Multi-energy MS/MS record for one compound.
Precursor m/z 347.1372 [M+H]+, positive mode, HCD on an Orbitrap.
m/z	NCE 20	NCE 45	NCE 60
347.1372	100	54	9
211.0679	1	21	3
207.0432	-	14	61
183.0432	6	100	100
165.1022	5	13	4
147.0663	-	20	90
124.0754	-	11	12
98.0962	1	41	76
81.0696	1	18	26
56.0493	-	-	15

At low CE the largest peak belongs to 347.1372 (C16H20ClN6O+); by high CE, 183.0432 (C7H8ClN4+) is largest.
formula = C16H19ClN6O
smiles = CC1CCN(C(=O)CC#N)CC1N(C)c1nc(Cl)nc2[nH]ccc12
